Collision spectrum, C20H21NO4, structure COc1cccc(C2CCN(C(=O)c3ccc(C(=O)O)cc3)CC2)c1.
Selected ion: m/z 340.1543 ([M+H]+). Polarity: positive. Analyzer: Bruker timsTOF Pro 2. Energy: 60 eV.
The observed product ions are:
65.0398:192[C5H5+] 75.0241:63[C6H3+] 93.0344:171[C6H5O+] 103.0186:86[C7H3O+] 121.0291:999[C7H5O2+] 139.0399:35 149.0240:789[C8H5O3+] 149.0358:157
CCS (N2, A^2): 189.2
